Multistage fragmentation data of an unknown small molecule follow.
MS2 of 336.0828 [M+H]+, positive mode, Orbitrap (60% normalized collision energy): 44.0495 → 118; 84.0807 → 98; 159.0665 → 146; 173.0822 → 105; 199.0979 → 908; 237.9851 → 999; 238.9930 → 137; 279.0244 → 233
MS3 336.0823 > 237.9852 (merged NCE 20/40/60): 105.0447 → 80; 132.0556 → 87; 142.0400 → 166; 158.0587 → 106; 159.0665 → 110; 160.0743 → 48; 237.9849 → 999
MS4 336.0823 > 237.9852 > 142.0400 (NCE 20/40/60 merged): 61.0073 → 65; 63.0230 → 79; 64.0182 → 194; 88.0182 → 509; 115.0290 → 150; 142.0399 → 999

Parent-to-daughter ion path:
C14H19BrN5+ -(C6H12N)-> C8H7BrN4+
1. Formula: C14H18BrN5
2. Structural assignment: CN1CCN(c2ncnc3c2c(Br)cn3C2CC2)CC1
